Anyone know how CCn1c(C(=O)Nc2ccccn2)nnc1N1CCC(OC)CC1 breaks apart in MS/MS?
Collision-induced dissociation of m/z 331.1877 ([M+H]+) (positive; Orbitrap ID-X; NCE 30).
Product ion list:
109.0760	33
121.0396	97
125.0821	261
141.1022	43
151.0979	94
179.1293	434
183.1242	22
211.1555	999
299.1616	25
331.1880	107
